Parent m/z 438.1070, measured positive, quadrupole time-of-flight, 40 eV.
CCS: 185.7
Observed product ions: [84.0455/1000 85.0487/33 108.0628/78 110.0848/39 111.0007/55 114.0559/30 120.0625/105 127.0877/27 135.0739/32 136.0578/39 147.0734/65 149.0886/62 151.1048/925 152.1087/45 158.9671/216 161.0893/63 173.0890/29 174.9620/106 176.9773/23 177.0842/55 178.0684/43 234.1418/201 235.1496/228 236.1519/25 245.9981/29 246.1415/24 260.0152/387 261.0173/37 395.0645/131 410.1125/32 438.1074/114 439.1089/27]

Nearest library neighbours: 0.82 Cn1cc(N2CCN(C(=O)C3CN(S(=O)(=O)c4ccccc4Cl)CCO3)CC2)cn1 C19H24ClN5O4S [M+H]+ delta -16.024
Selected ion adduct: [M+H]+
Possible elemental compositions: C11H18F3N5O10 (-2.0 ppm), C17H22ClF2N3O4S (+2.2 ppm), C12H16F5N5O7 (+6.3 ppm), C21H22ClFNO4P (+8.7 ppm); 264 CHNOPSFCl formulas within 10 ppm
Which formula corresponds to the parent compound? C17H22ClF2N3O4S
Product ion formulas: 395.0645 C15H18ClF2N2O4S+; 151.1048 C6H13F2N2+; 120.0625 C5H8F2N+; 108.0628 C4H8F2N+; 84.0455 C4H6NO+
What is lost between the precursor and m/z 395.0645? C2H5N
Structural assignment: O=C(C1CN(S(=O)(=O)c2ccccc2Cl)CCO1)N1CCN(CC(F)F)CC1
